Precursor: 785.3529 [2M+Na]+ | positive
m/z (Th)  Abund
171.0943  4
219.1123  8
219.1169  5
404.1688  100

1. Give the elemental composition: C20H23N5O3
2. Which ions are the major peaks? 404.1688 C20H23N5NaO3+; 219.1123 C12H15N2O2+
3. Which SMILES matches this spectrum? Cc1cnn(Cc2cc(C(=O)Nc3ccccc3N3CCC(O)CC3)no2)c1
4. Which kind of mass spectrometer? Bruker timsTOF Pro 2
5. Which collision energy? 20/40/60 eV combined
6. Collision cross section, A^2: 274.9
